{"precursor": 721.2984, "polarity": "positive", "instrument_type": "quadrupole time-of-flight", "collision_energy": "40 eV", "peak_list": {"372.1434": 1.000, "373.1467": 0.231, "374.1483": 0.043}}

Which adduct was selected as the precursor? [2M+Na]+. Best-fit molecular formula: C19H19N5O2.
